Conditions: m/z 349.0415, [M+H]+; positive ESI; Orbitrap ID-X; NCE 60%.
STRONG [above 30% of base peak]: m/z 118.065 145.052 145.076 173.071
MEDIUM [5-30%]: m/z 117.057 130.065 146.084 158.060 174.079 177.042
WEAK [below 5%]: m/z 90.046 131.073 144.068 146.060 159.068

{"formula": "C16H13ClN2O3S", "smiles": "O=S(=O)(NCc1ccc(-c2ccoc2)nc1)c1ccccc1Cl"}
